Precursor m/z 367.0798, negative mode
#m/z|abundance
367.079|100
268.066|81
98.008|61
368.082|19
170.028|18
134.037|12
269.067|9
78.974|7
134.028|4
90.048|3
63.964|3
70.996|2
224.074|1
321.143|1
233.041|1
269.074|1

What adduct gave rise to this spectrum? [M-H]-
What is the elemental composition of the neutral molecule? C16H20N2O4S2
Structure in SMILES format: O=C(O)c1cccc(CS(=O)(=O)NC(C)(CC)c2nc(C)cs2)c1
Which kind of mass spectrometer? Bruker timsTOF Pro 2
Collision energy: stepped 20/40/60 eV
CCS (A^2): 180.4
